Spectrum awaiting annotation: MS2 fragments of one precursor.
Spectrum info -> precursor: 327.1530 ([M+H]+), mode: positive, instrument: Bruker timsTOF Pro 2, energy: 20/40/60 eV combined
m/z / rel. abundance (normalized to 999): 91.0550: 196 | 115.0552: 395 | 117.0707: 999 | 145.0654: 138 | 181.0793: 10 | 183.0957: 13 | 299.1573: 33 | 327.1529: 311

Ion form [M+H]+; neutral M computed as 327.1530 - 1.0073 = 326.1457.
Accurate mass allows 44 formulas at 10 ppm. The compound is C19H22N2OS (+1.3 ppm, 10 rings plus double bonds).
Interpretation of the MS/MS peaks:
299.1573 C18H23N2S+, loss of carbon monoxide (CO)
145.0654 C10H9O+, loss of C9H14N2S
117.0707 C9H9+, loss of C10H14N2OS
115.0552 C9H7+, loss of C10H16N2OS
91.0550 C7H7+, loss of C12H16N2OS
Product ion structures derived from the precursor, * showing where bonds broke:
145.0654 *C(=O)C1(c2ccccc2)CC1
117.0707 *C1(c2ccccc2)CC1
115.0552 *C1(c2ccccc2)CC1
Our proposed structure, Cc1csc(C2CCN(C(=O)C3(c4ccccc4)CC3)CC2)n1, matches the formula C19H22N2OS.
